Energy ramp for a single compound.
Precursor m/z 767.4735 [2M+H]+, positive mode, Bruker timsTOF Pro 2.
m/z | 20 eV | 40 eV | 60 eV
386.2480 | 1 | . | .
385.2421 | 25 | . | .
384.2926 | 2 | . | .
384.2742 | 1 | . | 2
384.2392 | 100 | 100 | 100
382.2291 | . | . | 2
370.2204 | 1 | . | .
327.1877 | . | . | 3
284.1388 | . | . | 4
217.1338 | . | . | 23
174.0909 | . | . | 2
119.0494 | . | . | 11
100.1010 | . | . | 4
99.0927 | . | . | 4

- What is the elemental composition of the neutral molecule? C21H29N5O2
- Enter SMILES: Cc1noc(C2CCN(C(=O)c3cccc(CN4CCN(C)CC4)c3)CC2)n1
- Compound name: 1-methyl-4-({3-[4-(3-methyl-1,2,4-oxadiazol-5-yl)piperidine-1-carbonyl]phenyl}methyl)piperazine
